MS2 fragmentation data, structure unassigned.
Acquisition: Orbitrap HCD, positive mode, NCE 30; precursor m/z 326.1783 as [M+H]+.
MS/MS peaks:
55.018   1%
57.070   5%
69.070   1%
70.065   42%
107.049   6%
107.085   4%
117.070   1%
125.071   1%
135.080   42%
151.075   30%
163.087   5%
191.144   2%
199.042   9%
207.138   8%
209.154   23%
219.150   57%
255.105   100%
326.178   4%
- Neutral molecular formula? C17H27NO3S
- Compound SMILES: CCCCOc1ccc(S(=O)(=O)N2CCCC2)cc1C(C)C
